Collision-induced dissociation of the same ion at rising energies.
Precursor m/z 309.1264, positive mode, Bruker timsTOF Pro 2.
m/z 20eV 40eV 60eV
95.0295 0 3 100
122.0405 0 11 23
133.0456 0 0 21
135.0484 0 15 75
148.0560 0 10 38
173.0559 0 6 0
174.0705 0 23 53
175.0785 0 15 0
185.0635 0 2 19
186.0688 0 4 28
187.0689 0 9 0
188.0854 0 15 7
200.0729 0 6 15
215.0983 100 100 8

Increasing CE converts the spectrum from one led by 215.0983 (C13H12FN2+) to one led by 95.0295 (C6H4F+).
Adduct	[M+H]+
Formula	C16H13FN6
Smiles	Fc1ccc(-n2nc(Cn3cnc(C#N)n3)c3c2CCC3)cc1
Name	1-{[1-(4-fluorophenyl)-1H,4H,5H,6H-cyclopenta[c]pyrazol-3-yl]methyl}-1H-1,2,4-triazole-3-carbonitrile
